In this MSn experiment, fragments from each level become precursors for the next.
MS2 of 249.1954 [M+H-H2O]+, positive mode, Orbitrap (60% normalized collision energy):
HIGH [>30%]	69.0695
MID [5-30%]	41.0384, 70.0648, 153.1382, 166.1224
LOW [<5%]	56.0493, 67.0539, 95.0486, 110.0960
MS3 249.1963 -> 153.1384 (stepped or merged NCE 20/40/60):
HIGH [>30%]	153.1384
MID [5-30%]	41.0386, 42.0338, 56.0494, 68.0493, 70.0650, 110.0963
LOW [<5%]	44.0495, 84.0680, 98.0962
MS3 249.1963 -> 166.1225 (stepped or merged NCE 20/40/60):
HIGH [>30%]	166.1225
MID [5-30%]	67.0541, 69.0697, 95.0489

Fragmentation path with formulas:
C15H25N2O+ -(C6H8O)-> C9H17N2+
C15H25N2O+ -(C5H9N)-> C10H16NO+
- Which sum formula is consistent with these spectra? C15H26N2O2
- Predicted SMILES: C1(C(O)CN2CCN(C(=O)C3CCCC3)CC2)CC1
